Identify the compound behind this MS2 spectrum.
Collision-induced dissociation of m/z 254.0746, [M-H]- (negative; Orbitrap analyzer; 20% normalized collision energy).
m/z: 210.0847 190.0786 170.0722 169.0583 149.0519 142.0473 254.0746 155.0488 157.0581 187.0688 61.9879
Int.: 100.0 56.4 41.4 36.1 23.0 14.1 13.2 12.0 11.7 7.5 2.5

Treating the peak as [M-H]- leaves a neutral of 254.0746 + 1.0073 = 255.0819 Da.
Considering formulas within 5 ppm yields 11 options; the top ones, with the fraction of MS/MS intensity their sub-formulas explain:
C11H11F2N3O2 -0.2 ppm, 99%
C6H17N5O2S2 -1.9 ppm, 55%
C12H15FNO2P -2.2 ppm, 63%
C6H12ClF2N7 +3.1 ppm, 40%
C14H10FN3O +4.3 ppm, 44%
Flag: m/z 170.0722 has no C12H15FNO2P-derived formula; C11H11F2N3O2 gives C10H8N3-.
Scoring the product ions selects C11H11F2N3O2 (mass error -0.2 ppm, RDBE 7).
With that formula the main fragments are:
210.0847 C10H10F2N3-, loss of carbon dioxide (CO2)
190.0786 C10H9FN3-, loss of CHFO2
170.0722 C10H8N3-, loss of CH2F2O2
155.0488 C9H5N3-, loss of C2H5F2O2
Formula C11H11F2N3O2 - structure Cc1cc(C(F)F)c2c(C)nn(CC(=O)O)c2n1.
